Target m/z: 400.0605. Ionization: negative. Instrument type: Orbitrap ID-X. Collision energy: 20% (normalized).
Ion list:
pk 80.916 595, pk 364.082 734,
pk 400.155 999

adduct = [M+Cl]-
formula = C15H18F3NO4S
groups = carboxylic acid; sulfonamide; benzene ring; piperidine; aryl fluoride
name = 3-[1-(2,3,4-trifluorobenzenesulfonyl)piperidin-3-yl]butanoic acid
smiles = c1(S(=O)(=O)N2CCCC(C(C)CC(=O)O)C2)ccc(F)c(F)c1F
